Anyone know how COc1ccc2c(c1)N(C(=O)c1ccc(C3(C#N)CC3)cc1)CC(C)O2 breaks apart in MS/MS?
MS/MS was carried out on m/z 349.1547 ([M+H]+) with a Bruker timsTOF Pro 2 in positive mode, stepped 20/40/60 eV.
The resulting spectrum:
(89.0390,0.03)(C7H5+) (115.0547,0.54)(C9H7+) (140.0500,0.06)(C10H6N+) (141.0577,0.12)(C10H7N+) (142.0655,0.18)(C10H8N+) (170.0610,1.00)(C11H8NO+) (349.1555,0.41)(C21H21N2O3+).
CCS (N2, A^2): 185.2
